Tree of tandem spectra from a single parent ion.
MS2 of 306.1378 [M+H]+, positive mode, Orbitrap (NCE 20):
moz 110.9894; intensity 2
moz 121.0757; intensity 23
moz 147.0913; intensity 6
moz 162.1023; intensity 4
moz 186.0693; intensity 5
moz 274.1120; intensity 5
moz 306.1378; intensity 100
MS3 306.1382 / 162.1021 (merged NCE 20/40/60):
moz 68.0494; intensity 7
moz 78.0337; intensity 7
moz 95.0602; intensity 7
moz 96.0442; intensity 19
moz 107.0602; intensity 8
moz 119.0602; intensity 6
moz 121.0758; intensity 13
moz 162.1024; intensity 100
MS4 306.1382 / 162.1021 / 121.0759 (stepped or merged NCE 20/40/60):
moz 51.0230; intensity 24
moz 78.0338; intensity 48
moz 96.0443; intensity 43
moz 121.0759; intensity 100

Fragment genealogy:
C14H20N5OS+, minus C5H8N2OS gives C9H12N3+, minus C2H3N gives C7H9N2+
{"formula": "C14H19N5OS", "name": "1-[3-(2-methoxyethyl)-1,2,4-thiadiazol-5-yl]-4-(pyridin-2-yl)piperazine", "smiles": "COCCc1nsc(N2CCN(c3ccccn3)CC2)n1"}
